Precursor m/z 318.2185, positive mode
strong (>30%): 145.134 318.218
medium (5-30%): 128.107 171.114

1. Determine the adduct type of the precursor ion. [M+H]+
2. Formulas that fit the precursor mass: C18H27N3O2 (+2.8 ppm), C11H24FN9O (+7.7 ppm), C15H28F5N (-9.4 ppm); 13 CHNOPSFCl formulas within 10 ppm
3. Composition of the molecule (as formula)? C18H27N3O2
4. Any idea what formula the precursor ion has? C18H28N3O2+
5. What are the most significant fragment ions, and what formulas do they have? 171.114 C8H15N2O2+; 145.134 C7H17N2O+; 128.107 C7H14NO+
6. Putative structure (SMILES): C1C(NC(=O)NC2CCN(CCOC)C2)CC1c1ccccc1
7. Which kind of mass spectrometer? Bruker timsTOF Pro 2
8. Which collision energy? 20 eV
9. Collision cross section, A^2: 185.5
